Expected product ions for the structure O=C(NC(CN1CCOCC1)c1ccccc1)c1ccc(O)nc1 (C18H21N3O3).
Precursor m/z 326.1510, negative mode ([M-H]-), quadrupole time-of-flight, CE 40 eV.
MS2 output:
strong (>30%): 121.017 [C6H3NO2-] 93.022 [C5H3NO-]
medium (5-30%): 239.083 [C14H11N2O2-]
